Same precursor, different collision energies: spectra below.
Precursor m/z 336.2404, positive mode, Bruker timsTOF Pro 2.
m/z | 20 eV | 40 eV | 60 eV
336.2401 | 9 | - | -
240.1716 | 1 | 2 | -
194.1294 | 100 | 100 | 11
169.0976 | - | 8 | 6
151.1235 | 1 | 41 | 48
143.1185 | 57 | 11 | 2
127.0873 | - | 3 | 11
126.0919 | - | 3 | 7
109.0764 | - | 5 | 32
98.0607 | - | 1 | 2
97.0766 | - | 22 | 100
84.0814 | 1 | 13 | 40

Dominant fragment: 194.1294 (C10H16N3O+) at low energy, 97.0766 (C5H9N2+) at high energy.
Question: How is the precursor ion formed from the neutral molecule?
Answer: [M+H]+
Question: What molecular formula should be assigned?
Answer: C17H29N5O2
Question: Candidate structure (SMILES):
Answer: CC(=O)NC1CCCN(C(=O)NCC(C)Cn2nc(C)cc2C)C1
